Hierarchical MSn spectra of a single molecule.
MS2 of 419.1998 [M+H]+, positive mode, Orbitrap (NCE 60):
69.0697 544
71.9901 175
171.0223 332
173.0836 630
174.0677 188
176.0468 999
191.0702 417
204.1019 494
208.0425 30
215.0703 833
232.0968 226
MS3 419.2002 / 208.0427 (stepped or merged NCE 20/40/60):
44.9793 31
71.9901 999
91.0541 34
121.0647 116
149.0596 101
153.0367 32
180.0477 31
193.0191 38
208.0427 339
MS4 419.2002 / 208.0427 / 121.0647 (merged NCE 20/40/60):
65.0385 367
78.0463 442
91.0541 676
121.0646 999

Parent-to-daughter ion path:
C22H31N2O4S+, minus C12H21NO2 gives C10H10NO2S+, minus C2HNOS gives C8H9O+
1. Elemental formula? C22H30N2O4S
2. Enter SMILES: COc1ccc(OC)c(C2NC(=S)NC(C)=C2C(=O)OC2CCC(C)C(C)C2)c1
